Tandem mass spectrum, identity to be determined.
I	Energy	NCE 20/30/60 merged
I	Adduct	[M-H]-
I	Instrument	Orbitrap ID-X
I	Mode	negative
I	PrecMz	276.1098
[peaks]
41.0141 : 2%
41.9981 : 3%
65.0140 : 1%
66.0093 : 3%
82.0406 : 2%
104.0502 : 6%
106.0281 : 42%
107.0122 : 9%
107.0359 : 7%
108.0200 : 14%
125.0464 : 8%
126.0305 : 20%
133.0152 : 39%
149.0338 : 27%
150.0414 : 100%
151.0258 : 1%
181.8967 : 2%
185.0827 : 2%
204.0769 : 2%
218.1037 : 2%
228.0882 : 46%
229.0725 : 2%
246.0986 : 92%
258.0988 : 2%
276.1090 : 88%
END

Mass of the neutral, [M-H]- basis: 276.1098 + 1.0073 = 277.1171 Da
Searched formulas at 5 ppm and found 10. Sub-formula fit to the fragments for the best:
C12H23NO2S2 +0.2 ppm, 57%
C12H15N5O3 -1.5 ppm, 100%
C7H16ClN9O +1.6 ppm, 27%
Note: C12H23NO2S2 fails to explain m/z 106.0281, but C12H15N5O3 accounts for it as C4H2N4-.
Fragment-based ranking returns C12H15N5O3; error = -1.5 ppm, RDBE = 8.
Assigned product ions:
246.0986 C11H12N5O2-, loss of formaldehyde (CH2O)
228.0882 C11H10N5O-, loss of CH4O2
150.0414 C5H4N5O-, loss of C7H10O2
149.0338 C5H3N5O-, loss of C7H11O2
133.0152 C5HN4O-, loss of C7H13NO2
107.0359 C4H3N4-, loss of C8H11NO3
106.0281 C4H2N4-, loss of C8H12NO3
These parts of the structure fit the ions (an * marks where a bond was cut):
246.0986 *C1C(=C)C(n2cnc3c(=O)nc(N)[nH]c32)CC1O
228.0882 *C1CC(n2cnc3c(=O)nc(N)[nH]c32)C(=C)C1*
150.0414 *n1cnc2c(=O)nc(N)[nH]c21
149.0338 *n1cnc2c(=O)nc(N)[nH]c21
Into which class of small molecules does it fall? Nucleoside and nucleotide analogues
These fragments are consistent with Entecavir, C12H15N5O3 (C=C1C(CO)C(O)CC1n1cnc2c(=O)nc(N)[nH]c21).
